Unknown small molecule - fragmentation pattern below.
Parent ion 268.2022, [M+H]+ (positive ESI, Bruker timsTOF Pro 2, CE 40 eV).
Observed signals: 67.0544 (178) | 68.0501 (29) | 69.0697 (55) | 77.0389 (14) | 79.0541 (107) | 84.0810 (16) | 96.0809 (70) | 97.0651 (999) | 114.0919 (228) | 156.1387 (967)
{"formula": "C14H25N3O2", "groups": "secondary amine", "smiles": "CC(C)NC(c1nc(C(C)C)no1)C1CCOCC1"}
